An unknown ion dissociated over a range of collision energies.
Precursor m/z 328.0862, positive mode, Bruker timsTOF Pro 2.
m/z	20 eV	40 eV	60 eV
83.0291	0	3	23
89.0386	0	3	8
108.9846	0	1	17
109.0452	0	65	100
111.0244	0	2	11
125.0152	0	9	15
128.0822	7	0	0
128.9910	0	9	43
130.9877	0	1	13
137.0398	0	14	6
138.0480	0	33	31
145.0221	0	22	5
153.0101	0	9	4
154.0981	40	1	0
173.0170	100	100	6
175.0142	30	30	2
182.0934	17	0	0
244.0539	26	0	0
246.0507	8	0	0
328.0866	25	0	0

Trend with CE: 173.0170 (C8H7ClFO+) dominant early, 109.0452 (C7H6F+) dominant late.
{"adduct": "[M+H]+", "fragments": "244.0539 C11H12ClFNO2+; 173.0170 C8H7ClFO+; 145.0221 C7H7ClF+; 137.0398 C8H6FO+; 128.9910 C6H3ClF+; 125.0152 C7H6Cl+; 111.0244 C6H4FO+; 109.0452 C7H6F+", "formula": "C14H15ClFN3O3", "smiles": "Cc1noc(C(C)NC(=O)C(C)Oc2ccc(F)cc2Cl)n1", "name": "2-(2-chloro-4-fluorophenoxy)-N-[1-(3-methyl-1,2,4-oxadiazol-5-yl)ethyl]propanamide"}
